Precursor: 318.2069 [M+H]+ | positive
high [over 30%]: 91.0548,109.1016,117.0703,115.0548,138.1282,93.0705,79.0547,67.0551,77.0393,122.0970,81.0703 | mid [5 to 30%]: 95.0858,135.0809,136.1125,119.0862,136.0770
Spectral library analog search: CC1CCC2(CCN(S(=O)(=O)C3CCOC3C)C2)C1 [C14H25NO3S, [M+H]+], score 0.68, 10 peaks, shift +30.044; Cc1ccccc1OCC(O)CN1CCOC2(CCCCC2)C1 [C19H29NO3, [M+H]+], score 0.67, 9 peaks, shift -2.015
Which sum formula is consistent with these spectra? C19H27NO3
Precursor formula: C19H28NO3+
Give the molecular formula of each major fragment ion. 138.1282 C9H16N+; 117.0703 C9H9+; 115.0548 C9H7+; 109.1016 C8H13+; 91.0548 C7H7+
Which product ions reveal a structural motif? 91.0548 = benzyl/tropylium, 77.0393 = phenyl
Structural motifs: amide, alcohol, benzene ring, piperidine
Structure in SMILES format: CC(O)(Cc1ccccc1)C(=O)N1CCC2(O)CCCCC2C1
Name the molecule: 1-(4a-hydroxy-decahydroisoquinolin-2-yl)-2-hydroxy-2-methyl-3-phenylpropan-1-one
Instrument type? Bruker timsTOF Pro 2
Collision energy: 60 eV
CCS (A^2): 174.3
